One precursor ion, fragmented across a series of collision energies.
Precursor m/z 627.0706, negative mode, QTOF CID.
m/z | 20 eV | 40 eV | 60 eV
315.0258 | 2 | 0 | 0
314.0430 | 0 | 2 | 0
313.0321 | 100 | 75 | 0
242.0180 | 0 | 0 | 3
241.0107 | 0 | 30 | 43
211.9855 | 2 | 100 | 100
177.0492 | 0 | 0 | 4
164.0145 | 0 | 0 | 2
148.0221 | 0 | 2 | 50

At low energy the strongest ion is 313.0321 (C12H13N2O4S2-), but at high energy 211.9855 (C8H6NO2S2-) outgrows it.
Anyone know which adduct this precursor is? [2M-H]-. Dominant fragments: 313.0321 C12H13N2O4S2-, 241.0107 C9H9N2O2S2-, 211.9855 C8H6NO2S2-, 148.0221 C8H6NS-. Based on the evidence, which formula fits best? C12H14N2O4S2. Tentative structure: Cc1nc2ccc(S(=O)(=O)N(C)C(C)C(=O)O)cc2s1.
